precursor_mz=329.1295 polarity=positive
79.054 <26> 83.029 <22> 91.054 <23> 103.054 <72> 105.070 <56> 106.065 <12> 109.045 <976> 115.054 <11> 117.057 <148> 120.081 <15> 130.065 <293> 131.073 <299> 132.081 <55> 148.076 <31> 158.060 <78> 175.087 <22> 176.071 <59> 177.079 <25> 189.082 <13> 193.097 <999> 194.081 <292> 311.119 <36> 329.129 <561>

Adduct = [M+H]+
Formula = C18H17FN2O3
Rdbe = 11
Smiles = O=C(Cc1ccc(F)cc1)NCc1ccc(C(=O)O)c(C2CC2)n1
Instrument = Orbitrap ID-X
Collision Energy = merged NCE 20/30/60
